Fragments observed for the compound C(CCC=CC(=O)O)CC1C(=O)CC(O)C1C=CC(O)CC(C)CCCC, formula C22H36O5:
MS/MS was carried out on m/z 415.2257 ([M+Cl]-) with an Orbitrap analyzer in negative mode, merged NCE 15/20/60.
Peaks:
m=106.0421 i=8 | m=189.1279 i=10 | m=233.1174 i=36 | m=299.2371 i=34 | m=317.2475 i=2 | m=343.2265 i=100 | m=361.2372 i=35 | m=379.2479 i=76 | m=415.2248 i=3
